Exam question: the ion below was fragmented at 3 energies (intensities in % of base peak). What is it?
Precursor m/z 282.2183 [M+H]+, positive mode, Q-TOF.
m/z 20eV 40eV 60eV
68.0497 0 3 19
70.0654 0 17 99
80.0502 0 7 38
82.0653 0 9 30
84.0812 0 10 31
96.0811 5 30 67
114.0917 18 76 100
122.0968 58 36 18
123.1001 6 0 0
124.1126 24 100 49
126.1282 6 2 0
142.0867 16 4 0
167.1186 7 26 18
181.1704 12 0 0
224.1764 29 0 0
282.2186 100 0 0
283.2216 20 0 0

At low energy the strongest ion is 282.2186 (C15H28N3O2+), but at high energy 114.0917 (C6H12NO+) outgrows it.
FORMULA: C15H27N3O2
SMILES: O=C(CN(CCO)C1CC1)NC1CCN(C2CC2)CC1
